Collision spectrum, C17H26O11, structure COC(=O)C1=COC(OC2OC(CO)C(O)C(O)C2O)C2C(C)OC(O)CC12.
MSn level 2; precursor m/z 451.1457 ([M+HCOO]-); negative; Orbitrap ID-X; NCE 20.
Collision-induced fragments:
44.998 20
59.013 5
71.013 4
89.024 15
101.024 7
113.024 4
119.034 8
141.055 9
143.034 5
161.045 6
179.055 38
243.086 100
405.139 12
